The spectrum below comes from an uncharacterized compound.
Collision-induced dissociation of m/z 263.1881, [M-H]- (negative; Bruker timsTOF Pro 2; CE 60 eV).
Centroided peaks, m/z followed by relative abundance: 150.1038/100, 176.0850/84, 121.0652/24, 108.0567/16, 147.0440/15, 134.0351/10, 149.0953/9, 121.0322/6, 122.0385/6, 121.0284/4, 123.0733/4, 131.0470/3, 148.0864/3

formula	C14H24N4O
smiles	C1CCC(c2cc(NC(=O)CN(CC)CC)n[nH]2)C1
